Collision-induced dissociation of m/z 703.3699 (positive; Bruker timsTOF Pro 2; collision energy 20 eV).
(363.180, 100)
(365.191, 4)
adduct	[2M+Na]+
formula	C19H24N4O2
precursor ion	C38H48N8NaO4+
fragments	363.180 C19H24N4NaO2+
